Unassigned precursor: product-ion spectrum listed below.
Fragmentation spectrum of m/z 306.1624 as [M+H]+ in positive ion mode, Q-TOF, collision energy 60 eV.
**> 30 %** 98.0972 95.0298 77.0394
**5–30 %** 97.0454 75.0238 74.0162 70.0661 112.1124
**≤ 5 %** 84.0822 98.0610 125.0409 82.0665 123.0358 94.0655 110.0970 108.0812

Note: [M+H]+ assumed; M = 306.1624 - 1.0073 = 305.1551 Da.
24 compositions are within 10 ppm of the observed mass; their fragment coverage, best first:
C9H20FN9S +1.6 ppm, 100%
C16H20FN3O2 +3.8 ppm, 100%
C9H17F2N9O +8.9 ppm, 100%
Same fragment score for C16H20FN3O2 and C9H20FN9S; reported formula C16H20FN3O2 (error +3.8 ppm, RDBE 8).
Peak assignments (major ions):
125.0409 C7H6FO+, loss of C9H15N3O
112.1124 C7H14N+, loss of C9H7FN2O2
98.0972 C6H12N+, loss of C10H9FN2O2
97.0454 C6H6F+, loss of C10H15N3O2
95.0298 C6H4F+, loss of C10H17N3O2
94.0655 C6H8N+, loss of C10H13FN2O2
84.0822 C5H10N+, loss of C11H11FN2O2; tetrahydropyridinium (piperidine type)
82.0665 C5H8N+, loss of C11H13FN2O2
70.0661 C4H8N+, loss of C12H13FN2O2
Which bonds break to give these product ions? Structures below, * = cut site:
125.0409 *COc1ccccc1F
112.1124 *C1CCN(C)C(C)C1
97.0454 *c1ccccc1F
95.0298 *c1ccccc1F
Our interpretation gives (2S,4S)-4-{3-[(2-fluorophenoxy)methyl]-1,2,4-oxadiazol-5-yl}-1,2-dimethylpiperidine (C16H20FN3O2): CC1CC(c2nc(COc3ccccc3F)no2)CCN1C
